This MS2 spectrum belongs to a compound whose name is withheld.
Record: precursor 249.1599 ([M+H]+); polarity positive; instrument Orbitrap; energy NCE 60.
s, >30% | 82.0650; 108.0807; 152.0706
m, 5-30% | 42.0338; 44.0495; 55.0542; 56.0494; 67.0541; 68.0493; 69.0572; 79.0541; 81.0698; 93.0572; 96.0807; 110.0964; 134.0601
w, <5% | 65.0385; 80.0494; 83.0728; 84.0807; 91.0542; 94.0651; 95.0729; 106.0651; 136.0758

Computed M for [M+H]+: 249.1599 - 1.0073 = 248.1526
At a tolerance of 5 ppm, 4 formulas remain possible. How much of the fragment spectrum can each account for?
C14H20N2O2 +0.6 ppm, 100%
C7H20N8S -2.2 ppm, 81%
C9H21ClN6 +4.0 ppm, 43%
Anyone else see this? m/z 134.0601 fits C8H8NO+ from C14H20N2O2 but nothing from C7H20N8S.
Record: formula C14H20N2O2; mass accuracy +0.6 ppm; RDBE 6; chosen by fragment support.
The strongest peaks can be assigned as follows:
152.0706 C8H10NO2+, loss of C6H11N
134.0601 C8H8NO+, loss of C6H13NO
110.0964 C7H12N+, loss of C7H9NO2
108.0807 C7H10N+, loss of C7H11NO2
96.0807 C6H10N+, loss of C8H11NO2
82.0650 C5H8N+, loss of C9H13NO2
56.0494 C3H6N+, loss of C11H15NO2
Matched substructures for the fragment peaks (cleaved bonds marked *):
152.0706 *C(*)n1c(C)cc(C(=O)O)c1C
110.0964 *C1CN2CCC1CC2
108.0807 *C1CN2CCC1CC2
96.0807 *CN1CCC(*)CC1
Correct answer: Cc1cc(C(=O)O)c(C)n1C1CN2CCC1CC2 with formula C14H20N2O2
Be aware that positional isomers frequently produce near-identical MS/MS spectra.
